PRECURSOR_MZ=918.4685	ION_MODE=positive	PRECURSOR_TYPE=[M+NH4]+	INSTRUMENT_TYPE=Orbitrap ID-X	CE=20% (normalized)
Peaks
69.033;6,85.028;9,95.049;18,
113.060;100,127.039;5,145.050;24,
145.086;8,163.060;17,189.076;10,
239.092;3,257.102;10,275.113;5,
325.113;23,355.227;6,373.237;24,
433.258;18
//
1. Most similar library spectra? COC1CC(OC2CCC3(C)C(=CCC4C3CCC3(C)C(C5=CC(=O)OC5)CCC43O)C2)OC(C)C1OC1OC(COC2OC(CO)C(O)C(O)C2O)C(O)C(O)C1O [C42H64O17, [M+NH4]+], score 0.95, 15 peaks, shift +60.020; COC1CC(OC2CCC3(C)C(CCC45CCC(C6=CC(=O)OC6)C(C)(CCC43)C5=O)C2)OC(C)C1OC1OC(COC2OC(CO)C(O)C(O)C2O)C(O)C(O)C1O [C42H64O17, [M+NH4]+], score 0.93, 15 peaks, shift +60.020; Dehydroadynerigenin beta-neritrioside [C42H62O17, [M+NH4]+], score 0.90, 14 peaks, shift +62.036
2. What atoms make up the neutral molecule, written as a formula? C44H68O19
3. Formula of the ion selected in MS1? C44H72NO19+
4. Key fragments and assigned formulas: 373.237 C23H33O4+; 325.113 C12H21O10+; 145.050 C6H9O4+
5. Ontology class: Steroid lactones
6. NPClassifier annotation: Terpenoids > Steroids > Cardenolides
7. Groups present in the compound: ester, lactone, alcohol, methoxy, glycoside, steroid-type tetracycle
8. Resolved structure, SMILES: COC1CC(OC2CCC3(C)C(CCC4C3CCC3(C)C(C5=CC(=O)OC5)C(OC(C)=O)CC43O)C2)OC(C)C1OC1OC(COC2OC(CO)C(O)C(O)C2O)C(O)C(O)C1O
9. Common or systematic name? challenge-055
10. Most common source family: Apocynaceae
